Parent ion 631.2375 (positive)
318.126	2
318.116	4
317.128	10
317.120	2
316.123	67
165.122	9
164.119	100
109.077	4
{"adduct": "[2M+H]+", "formula": "C15H17N5OS", "precursor_ion": "C30H35N10O2S2+", "smiles": "CC(c1nc(-c2cccs2)no1)N1CCc2c(ncn2C)C1", "instrument": "Bruker timsTOF Pro 2", "collision_energy": "40 eV", "ccs": "236.3"}
